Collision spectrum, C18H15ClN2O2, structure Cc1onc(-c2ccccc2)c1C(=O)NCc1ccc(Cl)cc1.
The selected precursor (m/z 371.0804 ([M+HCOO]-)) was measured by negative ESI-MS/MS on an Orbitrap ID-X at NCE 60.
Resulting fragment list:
44.9976:359 55.0183:60 82.0292:999[C4H4NO-] 115.0420:58 116.0499:277[C8H6N-] 158.0602:130
